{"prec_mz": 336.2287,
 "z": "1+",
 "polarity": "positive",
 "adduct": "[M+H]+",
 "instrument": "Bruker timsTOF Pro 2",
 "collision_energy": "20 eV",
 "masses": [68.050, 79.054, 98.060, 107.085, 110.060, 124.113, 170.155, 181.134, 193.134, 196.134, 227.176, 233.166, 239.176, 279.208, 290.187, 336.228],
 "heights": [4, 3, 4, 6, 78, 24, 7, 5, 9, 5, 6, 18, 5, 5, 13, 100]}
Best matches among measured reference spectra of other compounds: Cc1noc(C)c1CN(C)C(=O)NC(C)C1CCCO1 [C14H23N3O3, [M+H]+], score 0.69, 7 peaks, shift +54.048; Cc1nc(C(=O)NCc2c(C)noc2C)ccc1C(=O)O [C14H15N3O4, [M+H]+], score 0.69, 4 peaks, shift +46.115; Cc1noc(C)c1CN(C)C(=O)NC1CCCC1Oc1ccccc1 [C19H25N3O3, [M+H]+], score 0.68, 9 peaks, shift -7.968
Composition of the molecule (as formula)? C18H29N3O3
Proposed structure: CCOC1CC(NC(=O)N(C)Cc2c(C)noc2C)C12CCCC2
